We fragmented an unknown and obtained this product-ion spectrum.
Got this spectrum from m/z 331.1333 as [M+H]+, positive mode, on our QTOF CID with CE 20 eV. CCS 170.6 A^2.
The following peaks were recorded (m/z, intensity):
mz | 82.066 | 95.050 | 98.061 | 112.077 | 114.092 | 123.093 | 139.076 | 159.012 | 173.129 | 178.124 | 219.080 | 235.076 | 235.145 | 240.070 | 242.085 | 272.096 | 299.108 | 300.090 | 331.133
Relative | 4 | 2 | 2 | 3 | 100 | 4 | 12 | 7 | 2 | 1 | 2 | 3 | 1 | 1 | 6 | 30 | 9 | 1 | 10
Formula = C14H22N2O5S
Groups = amide; methoxy; sulfonamide; pyrrolidine; furan
Smiles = CNC(=O)C1(COC)CCCN1S(=O)(=O)c1cc(C)oc1C
